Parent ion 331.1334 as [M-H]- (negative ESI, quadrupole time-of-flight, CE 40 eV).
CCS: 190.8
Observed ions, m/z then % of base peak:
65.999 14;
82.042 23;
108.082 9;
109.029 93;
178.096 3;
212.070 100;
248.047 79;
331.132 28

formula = C17H21ClN4O
fragments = 248.047 C11H9ClN4O-; 212.070 C11H8N4O-; 82.042 C3H4N3-
rdbe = 9
name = N-[(3-chlorophenyl)(cyclohexyl)methyl]-5-methyl-2H-1,2,3-triazole-4-carboxamide
smiles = Clc1cccc(C(NC(=O)c2n[nH]nc2C)C2CCCCC2)c1
